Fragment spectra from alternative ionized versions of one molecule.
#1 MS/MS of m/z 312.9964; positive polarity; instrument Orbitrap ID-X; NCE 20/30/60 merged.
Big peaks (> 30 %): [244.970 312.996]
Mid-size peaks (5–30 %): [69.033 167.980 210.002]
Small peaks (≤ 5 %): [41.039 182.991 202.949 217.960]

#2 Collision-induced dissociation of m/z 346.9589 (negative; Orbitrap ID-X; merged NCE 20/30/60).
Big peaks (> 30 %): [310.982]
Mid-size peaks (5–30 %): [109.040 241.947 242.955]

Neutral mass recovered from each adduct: 311.9891 from 312.9964 as [M+H]+; 311.9895 from 346.9589 as [M+Cl]-.
- Which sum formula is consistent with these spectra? C13H10Cl2N2OS
- What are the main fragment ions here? from the [M+Cl]- precursor, 310.982 C13H9Cl2N2OS-, 242.955 C9H5Cl2N2S-
- SMILES: O=C(Nc1nc(-c2ccc(Cl)c(Cl)c2)cs1)C1CC1
- Substance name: N-[4-(3,4-dichlorophenyl)-1,3-thiazol-2-yl]cyclopropanecarboxamide
